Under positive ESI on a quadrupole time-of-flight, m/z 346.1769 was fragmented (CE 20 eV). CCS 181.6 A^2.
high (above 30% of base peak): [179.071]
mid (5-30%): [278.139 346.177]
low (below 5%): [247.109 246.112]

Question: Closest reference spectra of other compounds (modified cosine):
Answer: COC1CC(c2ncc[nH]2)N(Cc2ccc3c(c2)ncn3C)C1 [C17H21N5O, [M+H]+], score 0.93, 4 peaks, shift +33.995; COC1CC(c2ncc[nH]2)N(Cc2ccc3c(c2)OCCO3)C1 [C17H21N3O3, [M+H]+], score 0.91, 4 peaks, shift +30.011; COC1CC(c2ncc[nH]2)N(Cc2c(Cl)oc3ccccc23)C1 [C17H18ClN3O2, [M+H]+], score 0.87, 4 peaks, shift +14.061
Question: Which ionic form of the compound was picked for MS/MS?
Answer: [M+H]+
Question: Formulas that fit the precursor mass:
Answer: C13H26F3N3O2S (-0.5 ppm), C18H23N3O4 (+2.2 ppm), C9H28N7O3PS (-4.6 ppm), C18H24ClN5 (-7.0 ppm), C11H28N3O7P (+9.1 ppm); 47 CHNOPSFCl formulas within 10 ppm
Question: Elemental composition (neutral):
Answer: C18H23N3O4
Question: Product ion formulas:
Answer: 278.139 C15H20NO4+; 179.071 C10H11O3+
Question: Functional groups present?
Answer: methoxy, tertiary amine, benzene ring, pyrrolidine, imidazole
Question: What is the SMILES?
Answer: COc1cc(CN2CC(OC)CC2c2ncc[nH]2)cc2c1OCCO2
